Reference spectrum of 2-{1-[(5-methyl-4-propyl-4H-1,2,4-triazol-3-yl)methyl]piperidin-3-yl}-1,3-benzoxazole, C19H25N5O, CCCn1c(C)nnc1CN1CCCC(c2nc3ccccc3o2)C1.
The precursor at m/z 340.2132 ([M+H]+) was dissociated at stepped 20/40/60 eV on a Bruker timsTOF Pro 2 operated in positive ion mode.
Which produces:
- abundant (30-100%): 146.0607 [C9H8NO+]	215.1190 [C13H15N2O+]	340.2138 [C19H26N5O+]
- less abundant (5-30%): 96.0813 [C6H10N+]	126.1031 [C6H12N3+]	172.0765 [C11H10NO+]	186.0920 [C12H12NO+]
- low abundance (0-5%): 170.0605 [C11H8NO+]
